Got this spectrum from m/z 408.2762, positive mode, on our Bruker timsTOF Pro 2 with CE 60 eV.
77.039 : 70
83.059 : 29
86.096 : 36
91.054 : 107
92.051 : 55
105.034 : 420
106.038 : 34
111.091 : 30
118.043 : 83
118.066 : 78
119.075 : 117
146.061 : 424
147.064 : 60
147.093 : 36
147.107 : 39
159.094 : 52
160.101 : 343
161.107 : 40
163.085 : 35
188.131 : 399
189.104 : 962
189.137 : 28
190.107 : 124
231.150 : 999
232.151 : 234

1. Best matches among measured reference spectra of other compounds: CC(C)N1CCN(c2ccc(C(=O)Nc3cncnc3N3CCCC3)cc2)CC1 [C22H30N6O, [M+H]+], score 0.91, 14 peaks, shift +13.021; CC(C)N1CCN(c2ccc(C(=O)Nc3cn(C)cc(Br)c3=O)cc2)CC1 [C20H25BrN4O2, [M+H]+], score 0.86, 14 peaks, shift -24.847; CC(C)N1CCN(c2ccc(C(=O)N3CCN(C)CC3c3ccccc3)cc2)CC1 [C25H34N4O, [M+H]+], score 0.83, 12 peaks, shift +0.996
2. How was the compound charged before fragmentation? [M+H]+
3. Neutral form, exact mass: 407.2685
4. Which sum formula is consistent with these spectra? C24H33N5O
5. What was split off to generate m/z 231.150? C10H15N3
6. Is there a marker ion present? 105.034 = benzoyl; 77.039 = phenyl
7. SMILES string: CC(C)N1CCN(c2ccc(C(=O)N3CCN(Cc4ccncc4)CC3)cc2)CC1
8. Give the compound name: 1-(propan-2-yl)-4-(4-{4-[(pyridin-4-yl)methyl]piperazine-1-carbonyl}phenyl)piperazine
